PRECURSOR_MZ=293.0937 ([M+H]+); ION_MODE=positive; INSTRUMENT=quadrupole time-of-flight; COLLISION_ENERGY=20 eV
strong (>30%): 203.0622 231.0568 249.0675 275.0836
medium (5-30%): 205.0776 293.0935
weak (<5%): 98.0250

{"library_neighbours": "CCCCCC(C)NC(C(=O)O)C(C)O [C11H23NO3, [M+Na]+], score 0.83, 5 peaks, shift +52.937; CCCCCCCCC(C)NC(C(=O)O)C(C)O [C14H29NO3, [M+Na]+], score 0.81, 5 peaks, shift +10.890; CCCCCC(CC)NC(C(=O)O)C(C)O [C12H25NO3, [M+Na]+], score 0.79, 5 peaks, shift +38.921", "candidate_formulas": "C14H13FN2O4 (+1.7 ppm), C9H14ClFN6O2 (+4.6 ppm), C9H19F3N2OS2 (-9.1 ppm), C7H18FN2O7P (+9.8 ppm); 48 CHNOPSFCl formulas within 10 ppm", "formula": "C14H13FN2O4", "fragments": "275.0836 C14H12FN2O3+, 249.0675 C12H10FN2O3+, 231.0568 C12H8FN2O2+, 205.0776 C11H10FN2O+, 203.0622 C11H8FN2O+", "smiles": "Cc1cc(=O)c(C(=O)OCCO)nn1-c1ccccc1F"}
